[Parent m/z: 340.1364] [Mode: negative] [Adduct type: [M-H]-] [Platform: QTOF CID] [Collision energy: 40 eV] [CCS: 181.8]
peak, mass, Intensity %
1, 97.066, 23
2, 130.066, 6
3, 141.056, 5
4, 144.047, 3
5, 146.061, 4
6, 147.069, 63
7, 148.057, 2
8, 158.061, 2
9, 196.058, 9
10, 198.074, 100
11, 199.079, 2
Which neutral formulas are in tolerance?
C17H21F2NO4 (-0.6 ppm), C12H21F6NO3 (+3.3 ppm), C11H25FN5O2PS (-4.1 ppm); 50 CHNOPSFCl formulas within 10 ppm
Assigned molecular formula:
C17H21F2NO4
What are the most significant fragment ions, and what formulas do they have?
198.074 C10H10F2NO-; 196.058 C10H8F2NO-; 147.069 C9H9NO-; 130.066 C9H8N-; 97.066 C6H9O-
Suggested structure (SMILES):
C(C(=O)O)C(C)(C)CC(=O)N1CCCc2cc(OC(F)F)ccc21
